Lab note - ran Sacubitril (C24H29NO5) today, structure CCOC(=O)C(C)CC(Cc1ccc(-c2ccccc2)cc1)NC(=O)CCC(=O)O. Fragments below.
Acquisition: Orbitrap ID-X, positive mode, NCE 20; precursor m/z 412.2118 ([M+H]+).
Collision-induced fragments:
266.154 = 100 [C18H20NO+]; 348.159 = 10 [C22H22NO3+]; 249.127 = 4 [C18H17O+]; 221.132 = 4 [C17H17+]; 193.101 = 3 [C15H13+]; 320.165 = 3 [C21H22NO2+]; 295.169 = 2 [C20H23O2+]; 330.149 = 2 [C22H20NO2+]
